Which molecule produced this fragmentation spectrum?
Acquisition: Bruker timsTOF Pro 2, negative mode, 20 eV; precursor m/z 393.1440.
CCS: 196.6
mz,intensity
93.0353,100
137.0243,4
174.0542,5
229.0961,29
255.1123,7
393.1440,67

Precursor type [M-H]-; M(neutral) = 393.1440 + 1.0073 = 394.1513 Da.
Of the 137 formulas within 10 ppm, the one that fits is C20H21F3N2O3 (+2.2 ppm, RDBE 10).
Taking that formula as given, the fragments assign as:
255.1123 C13H14F3N2-, loss of C7H6O3
229.0961 C11H12F3N2-, loss of C9H8O3
174.0542 C8H7F3N-, loss of C12H13NO3
137.0243 C7H5O3-, loss of C13H15F3N2
Possible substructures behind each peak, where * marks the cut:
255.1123 *CCN1CCN(c2cccc(C(F)(F)F)c2)CC1
229.0961 *N1CCN(c2cccc(C(F)(F)F)c2)CC1
137.0243 *Oc1ccccc1C(=O)O
The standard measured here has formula C20H21F3N2O3 and structure O=C(O)c1ccccc1OCCN1CCN(c2cccc(C(F)(F)F)c2)CC1.
